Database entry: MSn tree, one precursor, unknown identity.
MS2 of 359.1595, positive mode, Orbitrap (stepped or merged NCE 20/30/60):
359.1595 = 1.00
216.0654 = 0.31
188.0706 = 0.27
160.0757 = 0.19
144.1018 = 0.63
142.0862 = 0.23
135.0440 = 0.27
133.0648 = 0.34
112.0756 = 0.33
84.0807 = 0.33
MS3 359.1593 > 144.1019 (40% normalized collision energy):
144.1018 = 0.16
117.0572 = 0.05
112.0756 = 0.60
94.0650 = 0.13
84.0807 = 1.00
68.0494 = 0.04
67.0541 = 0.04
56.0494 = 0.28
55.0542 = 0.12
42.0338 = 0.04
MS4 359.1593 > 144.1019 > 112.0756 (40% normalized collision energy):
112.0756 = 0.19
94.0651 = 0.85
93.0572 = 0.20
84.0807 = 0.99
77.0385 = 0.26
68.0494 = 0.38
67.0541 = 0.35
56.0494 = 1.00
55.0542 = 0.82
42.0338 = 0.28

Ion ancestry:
C19H23N2O5+ -(C12H9NO3)-> C7H14NO2+ -(CH4O)-> C6H10NO+
adduct	[M+H]+
formula	C19H22N2O5
smiles	COC(=O)C1CCN(C(=O)Cc2cc(-c3ccc(OC)cc3)on2)CC1
name	Methyl 1-(2-(5-(4-methoxyphenyl)isoxazol-3-yl)acetyl)piperidine-4-carboxylate
